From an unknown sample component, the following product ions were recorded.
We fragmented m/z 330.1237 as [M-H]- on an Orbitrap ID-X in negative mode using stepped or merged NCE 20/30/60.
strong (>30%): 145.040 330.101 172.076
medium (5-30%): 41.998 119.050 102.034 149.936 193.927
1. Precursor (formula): C20H16N3O2-
2. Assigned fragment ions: 172.076 C11H10NO-; 145.040 C8H5N2O-; 119.050 C8H7O-; 102.034 C7H4N-; 41.998 CNO-
3. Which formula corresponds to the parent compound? C20H17N3O2
4. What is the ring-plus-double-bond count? 14
5. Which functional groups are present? amide; nitrile; benzene ring
6. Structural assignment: C(Cc1nc(-c2ccccc2)oc1C)NC(=O)c1cccc(C#N)c1
